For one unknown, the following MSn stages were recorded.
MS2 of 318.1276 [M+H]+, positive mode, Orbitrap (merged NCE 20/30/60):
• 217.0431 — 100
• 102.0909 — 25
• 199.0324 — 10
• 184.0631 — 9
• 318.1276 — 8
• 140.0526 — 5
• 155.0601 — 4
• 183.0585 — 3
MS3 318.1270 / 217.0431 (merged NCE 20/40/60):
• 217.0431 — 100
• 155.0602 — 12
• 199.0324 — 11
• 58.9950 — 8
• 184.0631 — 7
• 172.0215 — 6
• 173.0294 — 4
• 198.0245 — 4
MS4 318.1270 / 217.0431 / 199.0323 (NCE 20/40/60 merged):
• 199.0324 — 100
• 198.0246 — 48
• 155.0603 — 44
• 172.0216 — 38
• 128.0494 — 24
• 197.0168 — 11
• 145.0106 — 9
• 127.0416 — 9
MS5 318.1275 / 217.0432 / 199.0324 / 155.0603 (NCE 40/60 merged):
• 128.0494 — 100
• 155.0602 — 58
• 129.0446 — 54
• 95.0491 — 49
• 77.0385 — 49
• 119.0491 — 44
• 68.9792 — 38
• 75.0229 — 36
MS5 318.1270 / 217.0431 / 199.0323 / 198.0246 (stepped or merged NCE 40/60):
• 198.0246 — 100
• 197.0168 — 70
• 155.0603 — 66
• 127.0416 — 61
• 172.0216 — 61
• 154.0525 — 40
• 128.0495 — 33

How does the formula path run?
C16H20N3O2S+, minus C5H11NO gives C11H9N2OS+, minus H2O gives C11H7N2S+, minus CS gives C10H7N2+
C16H20N3O2S+, minus C5H11NO gives C11H9N2OS+, minus H2O gives C11H7N2S+, minus H gives C11H6N2S+
1. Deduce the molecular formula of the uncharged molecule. C16H19N3O2S
2. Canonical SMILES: Cc1ccc(-c2ncccc2NC(=O)N2CCCC2CO)s1
